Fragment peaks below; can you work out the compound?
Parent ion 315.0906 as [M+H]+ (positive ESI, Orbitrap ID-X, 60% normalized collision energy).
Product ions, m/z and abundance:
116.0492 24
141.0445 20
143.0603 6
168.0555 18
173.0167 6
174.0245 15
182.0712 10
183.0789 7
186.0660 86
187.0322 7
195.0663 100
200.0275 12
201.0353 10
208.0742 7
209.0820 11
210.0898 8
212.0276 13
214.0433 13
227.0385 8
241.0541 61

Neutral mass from [M+H]+: 315.0906 - 1.0073 = 314.0833 Da.
The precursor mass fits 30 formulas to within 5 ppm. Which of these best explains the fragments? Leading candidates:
C7H15F5N4O2S -0.8 ppm, 77%
C15H14N4O2S -1.3 ppm, 100%
C8H17ClFN6O2P +3.2 ppm, 64%
C8H16F5N2O3P +4.6 ppm, 66%
The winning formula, C15H14N4O2S, shows a -1.3 ppm deviation and RDBE 11.
The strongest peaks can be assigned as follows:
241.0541 C12H9N4S+, loss of C3H6O2
227.0385 C11H7N4S+, loss of C4H8O2
212.0276 C11H6N3S+, loss of C4H9NO2
195.0663 C11H7N4+, loss of C4H8O2S
For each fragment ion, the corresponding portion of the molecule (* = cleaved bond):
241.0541 *CSc1ncnc2c1cnn2-c1ccccc1
227.0385 *Sc1ncnc2c1cnn2-c1ccccc1
195.0663 *c1ncnc2c1cnn2-c1ccccc1
Answer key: ethyl 2-({1-phenyl-1H-pyrazolo[3,4-d]pyrimidin-4-yl}sulfanyl)acetate (C15H14N4O2S); SMILES n1(-c2ccccc2)ncc2c(SCC(=O)OCC)ncnc21
